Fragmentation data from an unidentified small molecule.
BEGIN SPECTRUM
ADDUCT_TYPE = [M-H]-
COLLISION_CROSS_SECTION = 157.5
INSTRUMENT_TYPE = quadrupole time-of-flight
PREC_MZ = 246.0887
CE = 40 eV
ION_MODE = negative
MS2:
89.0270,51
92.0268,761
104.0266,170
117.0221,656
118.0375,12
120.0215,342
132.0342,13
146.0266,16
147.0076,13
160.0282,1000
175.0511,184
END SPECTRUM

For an [M-H]- ion, the uncharged species has mass 246.0887 + 1.0073 = 247.0960 Da.
Only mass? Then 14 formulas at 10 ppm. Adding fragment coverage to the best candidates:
C12H13N3O3 +1.2 ppm, 100%
C7H14ClN7O +4.6 ppm, 100%
C10H18NO4P -5.5 ppm, 78%
C7H13F4N3O2 +6.4 ppm, 77%
Tied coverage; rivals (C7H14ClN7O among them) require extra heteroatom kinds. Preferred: C12H13N3O3, +1.2 ppm, RDBE 8.
The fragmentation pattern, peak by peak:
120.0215 C5H2N3O-, loss of C7H10O2
117.0221 C7H3NO-, loss of C5H9N2O2
92.0268 C4H2N3-, loss of C8H10O3
89.0270 C6H3N-, loss of C6H9N2O3
Substructure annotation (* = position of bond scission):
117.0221 *NC(=O)c1ccc(*)cc1
The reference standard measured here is N-(4-ethyl-1,2,5-oxadiazol-3-yl)-4-methoxybenzamide, C12H13N3O3, CCc1nonc1NC(=O)c1ccc(OC)cc1.
